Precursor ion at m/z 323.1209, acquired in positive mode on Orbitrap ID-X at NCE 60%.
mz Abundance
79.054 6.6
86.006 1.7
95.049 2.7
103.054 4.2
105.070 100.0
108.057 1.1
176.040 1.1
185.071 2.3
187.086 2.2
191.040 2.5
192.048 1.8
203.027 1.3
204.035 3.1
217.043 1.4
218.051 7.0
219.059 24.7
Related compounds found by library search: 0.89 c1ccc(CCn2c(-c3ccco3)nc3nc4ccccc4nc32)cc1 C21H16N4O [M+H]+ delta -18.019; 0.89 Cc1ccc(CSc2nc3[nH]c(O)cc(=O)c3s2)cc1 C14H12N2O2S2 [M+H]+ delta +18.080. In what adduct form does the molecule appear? [M+H]+. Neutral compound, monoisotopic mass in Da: 322.1140. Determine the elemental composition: C19H18N2OS. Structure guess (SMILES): COc1ccc(-c2ccc(SCc3ccccc3C)nn2)cc1.
